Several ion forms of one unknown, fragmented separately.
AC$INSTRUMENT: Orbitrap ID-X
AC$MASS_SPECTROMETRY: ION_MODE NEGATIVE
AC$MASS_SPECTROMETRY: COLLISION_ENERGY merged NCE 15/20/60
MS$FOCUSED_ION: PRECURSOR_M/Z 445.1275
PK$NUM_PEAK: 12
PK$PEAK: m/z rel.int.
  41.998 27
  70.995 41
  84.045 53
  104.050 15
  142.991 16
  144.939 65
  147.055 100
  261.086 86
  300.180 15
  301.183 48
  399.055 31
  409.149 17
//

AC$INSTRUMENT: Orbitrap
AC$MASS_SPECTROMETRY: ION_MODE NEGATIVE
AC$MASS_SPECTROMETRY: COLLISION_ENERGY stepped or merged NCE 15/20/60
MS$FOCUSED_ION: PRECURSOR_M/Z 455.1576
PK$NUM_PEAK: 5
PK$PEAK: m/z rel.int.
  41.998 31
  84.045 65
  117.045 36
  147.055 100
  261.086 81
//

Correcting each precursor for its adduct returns 410.1581 from 445.1275 as [M+Cl]-; 410.1594 from 455.1576 as [M+HCOO]-.
Question: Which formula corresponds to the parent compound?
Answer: C21H22N4O5
Question: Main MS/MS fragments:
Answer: from the [M+HCOO]- precursor, 41.998 CNO-
Question: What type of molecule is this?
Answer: Organic acids and derivatives > Carboxylic acids and derivatives > Amino acids, peptides, and analogues
Question: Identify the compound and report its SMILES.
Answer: O=C(CCCNC(=O)N1CC(=O)Nc2ccccc21)NCc1ccc2c(c1)OCO2
